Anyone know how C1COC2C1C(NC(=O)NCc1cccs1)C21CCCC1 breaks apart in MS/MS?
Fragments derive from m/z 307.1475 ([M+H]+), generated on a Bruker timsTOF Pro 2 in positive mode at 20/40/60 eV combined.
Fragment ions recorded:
mass/charge I
-----------------------
79.0555     8
83.0503     12
91.0554     8
97.0119     100
105.0711    7
151.1127    42
168.1394    51
307.1491    39
CCS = 169.4
